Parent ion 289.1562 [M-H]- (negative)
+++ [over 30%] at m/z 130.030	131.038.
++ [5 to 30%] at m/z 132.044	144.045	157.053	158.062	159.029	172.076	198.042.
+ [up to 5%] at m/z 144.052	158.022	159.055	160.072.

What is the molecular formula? C16H22N2O3
Major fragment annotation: 198.042 C11H6N2O2-, 172.076 C11H10NO-, 158.062 C10H8NO-, 157.053 C10H7NO-, 144.045 C9H6NO-, 131.038 C8H5NO-, 130.030 C8H4NO-
Top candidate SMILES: CCCN(CCO)C(=O)c1cc2ccc(OCC)cc2[nH]1
MS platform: Bruker timsTOF Pro 2
Energy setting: 60 eV
CCS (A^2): 183.6
